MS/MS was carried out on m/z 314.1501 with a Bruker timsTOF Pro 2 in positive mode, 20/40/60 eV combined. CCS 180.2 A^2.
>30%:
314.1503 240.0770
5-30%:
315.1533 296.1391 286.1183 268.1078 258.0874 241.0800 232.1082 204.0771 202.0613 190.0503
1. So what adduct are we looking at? [M+H]+
2. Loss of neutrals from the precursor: H2O (water) to 296.1391, C2H4 (ethylene) to 286.1183, C2H6O (ethanol) to 268.1078
3. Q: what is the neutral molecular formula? C17H19N3O3
4. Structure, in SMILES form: CCOC(=O)c1ccc(-n2ccnc2)c(NC(=O)C2CCC2)c1
